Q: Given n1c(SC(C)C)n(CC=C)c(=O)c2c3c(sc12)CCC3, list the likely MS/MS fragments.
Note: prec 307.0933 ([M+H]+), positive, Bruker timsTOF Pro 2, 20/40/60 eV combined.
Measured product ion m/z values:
Big peaks [> 30 %]:
265.0469 [C12H13N2OS2+] / 207.9891 [C9H6NOS2+] / 165.0251 / 307.0940 [C15H19N2OS2+]
Mid-size peaks [5–30 %]:
122.0065 / 224.0075 [C9H8N2OS2+] / 104.0497 / 164.0169 / 136.0220 / 137.0295 / 209.9854
